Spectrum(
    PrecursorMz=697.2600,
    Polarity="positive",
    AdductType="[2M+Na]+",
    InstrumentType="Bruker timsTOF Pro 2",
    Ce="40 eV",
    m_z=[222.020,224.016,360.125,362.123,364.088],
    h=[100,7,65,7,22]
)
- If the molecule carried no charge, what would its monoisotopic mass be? 337.1348
- Which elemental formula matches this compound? C17H23NO4S
- Detected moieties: methoxy; sulfonamide; benzene ring
- What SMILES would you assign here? COc1ccccc1S(=O)(=O)N1CC2(CCOCC2)C1C1CC1
